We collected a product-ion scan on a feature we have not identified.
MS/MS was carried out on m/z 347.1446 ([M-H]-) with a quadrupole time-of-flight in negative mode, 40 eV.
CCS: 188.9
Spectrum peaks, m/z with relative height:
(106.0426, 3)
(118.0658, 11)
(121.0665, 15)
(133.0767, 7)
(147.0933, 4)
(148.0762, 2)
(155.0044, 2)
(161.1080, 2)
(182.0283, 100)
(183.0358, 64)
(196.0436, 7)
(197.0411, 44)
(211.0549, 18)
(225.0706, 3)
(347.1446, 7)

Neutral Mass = 348.1508
Fragments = 211.0549 C9H11N2O2S-, 183.0358 C8H9NO2S-, 182.0283 C8H8NO2S-
Formula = C18H24N2O3S
Groups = methoxy, tertiary amine, sulfonamide, benzene ring
Smiles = COc1cc(CN(C)C(C)c2ccc(S(N)(=O)=O)cc2)ccc1C
